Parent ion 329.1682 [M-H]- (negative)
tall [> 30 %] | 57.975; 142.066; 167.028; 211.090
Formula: C19H26N2OS
Fragments: 211.090 C10H15N2OS-, 167.028 C7H7N2OS-
Smiles: n1c(SCc2cc(C)ccc2C)[nH]c(C)c(CCCCC)c1=O
Instrument: Orbitrap ID-X
Collision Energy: NCE 45
